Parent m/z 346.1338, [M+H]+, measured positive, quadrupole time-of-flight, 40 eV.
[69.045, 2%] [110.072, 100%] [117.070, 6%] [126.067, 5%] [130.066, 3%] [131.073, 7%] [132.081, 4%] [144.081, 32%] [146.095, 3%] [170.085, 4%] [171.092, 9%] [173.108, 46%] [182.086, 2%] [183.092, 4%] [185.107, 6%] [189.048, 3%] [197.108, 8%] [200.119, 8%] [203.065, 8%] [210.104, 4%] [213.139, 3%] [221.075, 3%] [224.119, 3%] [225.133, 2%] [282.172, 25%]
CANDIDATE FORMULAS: C16H19N5O2S (+1.7 ppm), C14H21FN3O4P (+3.3 ppm), C10H22Cl2FN7O (+5.3 ppm); 67 CHNOPSFCl formulas within 10 ppm
FORMULA: C16H19N5O2S
FRAGMENTS: 203.065 C11H11N2S+, 173.108 C11H13N2+, 171.092 C11H11N2+, 170.085 C11H10N2+, 110.072 C5H8N3+
NAME: 3-({[1-(2,5-dimethylphenyl)-1H-imidazol-2-yl]sulfonyl}methyl)-4,5-dimethyl-4H-1,2,4-triazole
SMILES: c1c(C)ccc(C)c1-n1ccnc1S(=O)(=O)Cc1nnc(C)n1C
